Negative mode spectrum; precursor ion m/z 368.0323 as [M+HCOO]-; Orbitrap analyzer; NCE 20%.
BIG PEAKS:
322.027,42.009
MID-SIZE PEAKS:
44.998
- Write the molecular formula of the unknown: C13H11Cl2N5O
- Write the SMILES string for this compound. Cn1nnnc1NCc1ccc(-c2ccc(Cl)cc2Cl)o1
